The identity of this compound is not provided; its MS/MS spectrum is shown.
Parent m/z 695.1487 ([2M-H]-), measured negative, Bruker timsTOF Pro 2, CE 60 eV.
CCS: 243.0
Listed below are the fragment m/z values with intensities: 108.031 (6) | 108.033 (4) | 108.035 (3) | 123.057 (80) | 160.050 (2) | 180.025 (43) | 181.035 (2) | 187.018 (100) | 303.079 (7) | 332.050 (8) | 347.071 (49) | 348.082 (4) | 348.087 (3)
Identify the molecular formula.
C16H16N2O5S
Compound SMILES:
COc1ccc(NS(=O)(=O)c2cc(C(=O)O)cc3c2CCC3)cn1
